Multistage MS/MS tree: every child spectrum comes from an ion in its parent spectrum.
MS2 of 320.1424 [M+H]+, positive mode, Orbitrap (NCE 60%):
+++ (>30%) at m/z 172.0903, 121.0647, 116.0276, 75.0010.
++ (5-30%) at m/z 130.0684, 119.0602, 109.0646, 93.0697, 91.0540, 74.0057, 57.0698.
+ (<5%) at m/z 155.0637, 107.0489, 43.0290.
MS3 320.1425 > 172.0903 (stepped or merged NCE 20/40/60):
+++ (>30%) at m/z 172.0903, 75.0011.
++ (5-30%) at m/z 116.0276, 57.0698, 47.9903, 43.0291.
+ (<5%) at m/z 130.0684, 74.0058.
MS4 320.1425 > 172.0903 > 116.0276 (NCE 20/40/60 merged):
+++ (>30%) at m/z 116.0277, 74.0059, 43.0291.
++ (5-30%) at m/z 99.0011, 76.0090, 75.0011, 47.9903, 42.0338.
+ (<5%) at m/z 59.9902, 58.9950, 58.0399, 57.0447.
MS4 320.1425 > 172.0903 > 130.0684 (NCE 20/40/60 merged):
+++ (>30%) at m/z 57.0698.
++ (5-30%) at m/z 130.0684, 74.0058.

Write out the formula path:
C16H22N3O2S+ -(C9H8O2)-> C7H14N3S+ -(C4H8)-> C3H6N3S+
C16H22N3O2S+ -(C9H8O2)-> C7H14N3S+ -(CH2N2)-> C6H12NS+
FORMULA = C16H21N3O2S
SMILES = COc1ccccc1CC(=O)Nc1nnc(CC(C)(C)C)s1
